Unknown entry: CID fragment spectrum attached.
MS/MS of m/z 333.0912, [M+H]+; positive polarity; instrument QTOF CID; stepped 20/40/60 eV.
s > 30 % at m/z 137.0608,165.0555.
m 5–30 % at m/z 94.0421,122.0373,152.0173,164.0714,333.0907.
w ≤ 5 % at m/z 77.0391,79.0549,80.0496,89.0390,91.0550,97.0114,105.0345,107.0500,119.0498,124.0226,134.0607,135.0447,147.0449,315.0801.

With [M+H]+ as the ion type, we get M = 333.0912 - 1.0073 = 332.0839.
Formula: C16H16N2O4S, +2.5 ppm, RDBE 10 (one of 90 candidates at 10 ppm).
My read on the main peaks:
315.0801 C16H15N2O3S+, loss of water (H2O)
165.0555 C9H9O3+, loss of C7H8N2OS
164.0714 C9H10NO2+, loss of C7H7NO2S
152.0173 C7H6NOS+, loss of C9H11NO3
137.0608 C8H9O2+, loss of C8H8N2O2S
122.0373 C7H6O2+, loss of C9H11N2O2S
94.0421 C6H6O+, loss of C10H11N2O3S
91.0550 C7H7+, loss of C9H10N2O4S; benzyl/tropylium
77.0391 C6H5+, loss of C10H12N2O4S; phenyl
For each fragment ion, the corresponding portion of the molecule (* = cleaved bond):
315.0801 *C(=O)c1ccc(CNC(=O)c2csc(C3CC3)n2)cc1OC
165.0555 *Cc1ccc(C(=O)O)c(OC)c1
152.0173 *C(=O)c1csc(C2CC2)n1
122.0373 *c1ccc(C(=O)O)c(*)c1
The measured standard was 4-{[(2-cyclopropyl-1,3-thiazol-4-yl)formamido]methyl}-2-methoxybenzoic acid (C16H16N2O4S), SMILES COc1cc(CNC(=O)c2csc(C3CC3)n2)ccc1C(=O)O.
